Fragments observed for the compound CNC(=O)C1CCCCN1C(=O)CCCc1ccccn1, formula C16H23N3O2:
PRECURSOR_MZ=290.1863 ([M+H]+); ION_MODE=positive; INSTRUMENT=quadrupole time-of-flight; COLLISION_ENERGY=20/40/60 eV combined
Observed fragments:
84.081 3
92.050 11
120.082 77
148.077 100
215.155 3
259.145 33
290.187 6
